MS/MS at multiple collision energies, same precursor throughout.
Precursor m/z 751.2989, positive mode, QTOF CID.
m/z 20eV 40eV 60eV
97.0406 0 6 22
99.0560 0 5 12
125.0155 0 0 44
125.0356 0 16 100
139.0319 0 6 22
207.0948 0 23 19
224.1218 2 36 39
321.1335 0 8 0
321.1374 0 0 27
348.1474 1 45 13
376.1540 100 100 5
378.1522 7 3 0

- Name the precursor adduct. [2M+H]+
- For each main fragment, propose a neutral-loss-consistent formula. 139.0319 C8H8Cl+, 125.0155 C7H6Cl+
- Molecular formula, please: C18H22ClN5O2
- In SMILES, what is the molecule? NC(=O)Cn1cc(C(=O)NCC2(c3cccc(Cl)c3)CCCCC2)nn1
